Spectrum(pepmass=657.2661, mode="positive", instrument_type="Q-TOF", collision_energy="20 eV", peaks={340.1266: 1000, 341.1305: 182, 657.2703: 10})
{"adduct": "[2M+Na]+", "formula": "C16H19N3O4", "fragments": "340.1266 C16H19N3NaO4+"}
